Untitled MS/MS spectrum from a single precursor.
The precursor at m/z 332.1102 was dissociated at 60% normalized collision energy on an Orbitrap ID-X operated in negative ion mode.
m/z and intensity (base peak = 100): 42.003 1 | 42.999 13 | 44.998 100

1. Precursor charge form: [M+HCOO]-
2. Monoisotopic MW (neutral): 287.1118
3. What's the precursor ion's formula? C19H15BNO4-
4. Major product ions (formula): 42.999 BO2-
5. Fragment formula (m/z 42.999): BO2-
6. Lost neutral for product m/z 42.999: C19H15NO2
7. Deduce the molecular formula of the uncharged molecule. C18H14BNO2
8. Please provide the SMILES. OB(O)c1ccc(-n2c3ccccc3c3ccccc32)cc1
